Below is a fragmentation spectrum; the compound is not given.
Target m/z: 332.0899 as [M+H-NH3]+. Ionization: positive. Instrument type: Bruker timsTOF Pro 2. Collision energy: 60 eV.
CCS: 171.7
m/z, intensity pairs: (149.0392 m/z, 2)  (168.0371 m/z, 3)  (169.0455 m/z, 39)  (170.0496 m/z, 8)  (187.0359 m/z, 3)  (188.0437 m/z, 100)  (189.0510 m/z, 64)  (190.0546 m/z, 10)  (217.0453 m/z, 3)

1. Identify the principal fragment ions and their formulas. 189.0510 C12H7F2+, 188.0437 C12H6F2+
2. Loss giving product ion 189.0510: C6H6FNO2
3. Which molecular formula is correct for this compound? C18H15F3N2O2
4. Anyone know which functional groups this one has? amide, benzene ring, pyrrolidine, aryl fluoride
5. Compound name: (2S,4R)-1-{2',6'-difluoro-[1,1'-biphenyl]-3-carbonyl}-4-fluoropyrrolidine-2-carboxamide
6. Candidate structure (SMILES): NC(=O)C1CC(F)CN1C(=O)c1cccc(-c2c(F)cccc2F)c1
